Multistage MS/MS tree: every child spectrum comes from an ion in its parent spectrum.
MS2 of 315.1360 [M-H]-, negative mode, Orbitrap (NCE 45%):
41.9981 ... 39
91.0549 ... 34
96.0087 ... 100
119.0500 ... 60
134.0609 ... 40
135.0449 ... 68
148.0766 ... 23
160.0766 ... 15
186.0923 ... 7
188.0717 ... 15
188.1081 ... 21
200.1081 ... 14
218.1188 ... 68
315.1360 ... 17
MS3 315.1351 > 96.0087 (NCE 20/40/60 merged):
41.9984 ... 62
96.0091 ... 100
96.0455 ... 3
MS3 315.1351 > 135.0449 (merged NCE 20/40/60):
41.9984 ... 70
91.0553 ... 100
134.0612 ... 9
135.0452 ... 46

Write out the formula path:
C17H19N2O4- -(C13H17NO2)-> C4H2NO2-
{"formula": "C17H20N2O4", "smiles": "C(c1ccc(C(=O)N2CCCC2CO)cc1)C1CC(=O)NC1=O", "name": "3-({4-[(2R)-2-(hydroxymethyl)pyrrolidine-1-carbonyl]phenyl}methyl)pyrrolidine-2,5-dione"}
